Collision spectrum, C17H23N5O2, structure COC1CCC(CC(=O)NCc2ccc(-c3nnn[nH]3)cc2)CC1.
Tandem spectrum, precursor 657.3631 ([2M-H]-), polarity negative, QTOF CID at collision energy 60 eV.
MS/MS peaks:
strong (>30%): 170.1188 [C9H16NO2-]
medium (5-30%): 138.0925 [C8H12NO-] 300.1716
Ion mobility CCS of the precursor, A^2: 260.4
